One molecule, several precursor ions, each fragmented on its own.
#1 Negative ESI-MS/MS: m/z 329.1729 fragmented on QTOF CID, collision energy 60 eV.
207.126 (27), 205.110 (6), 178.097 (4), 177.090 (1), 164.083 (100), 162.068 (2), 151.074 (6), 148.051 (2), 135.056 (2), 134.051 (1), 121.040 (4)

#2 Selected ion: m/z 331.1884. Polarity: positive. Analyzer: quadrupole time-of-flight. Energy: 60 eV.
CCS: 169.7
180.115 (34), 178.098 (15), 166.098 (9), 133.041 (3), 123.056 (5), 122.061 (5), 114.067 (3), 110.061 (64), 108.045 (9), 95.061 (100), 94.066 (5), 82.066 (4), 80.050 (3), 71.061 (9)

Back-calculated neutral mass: 330.1802 from 329.1729 as [M-H]-; 330.1811 from 331.1884 as [M+H]+.
{"formula": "C16H22N6O2", "fragments": "from the [M+H]+ precursor, 180.115 C9H14N3O+; 178.098 C9H12N3O+; 110.061 C6H8NO+; 108.045 C6H6NO+; 95.061 C5H7N2+", "smiles": "c1(CC(=O)N2CCC(c3cc(O)nc(N(C)C)n3)C2)ccn(C)n1"}
